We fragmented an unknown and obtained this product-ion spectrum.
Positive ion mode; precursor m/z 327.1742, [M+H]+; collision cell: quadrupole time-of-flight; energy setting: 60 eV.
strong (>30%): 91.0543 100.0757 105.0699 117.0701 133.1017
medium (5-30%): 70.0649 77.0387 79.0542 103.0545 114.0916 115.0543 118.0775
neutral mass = 326.1664
precursor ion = C16H27N2O3S+
fragments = 133.1017 C10H13+; 118.0775 C9H10+; 117.0701 C9H9+; 115.0543 C9H7+; 114.0916 C6H12NO+; 100.0757 C5H10NO+; 79.0542 C6H7+; 77.0387 C6H5+
diagnostic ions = 100.0757 = methylene-morpholinium; 77.0387 = phenyl
formula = C16H26N2O3S
rdbe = 5
groups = tertiary amine, sulfonamide, benzene ring, morpholine
smiles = O1CCN(CCNS(=O)(=O)c2c(C)c(C)cc(C)c2C)CC1
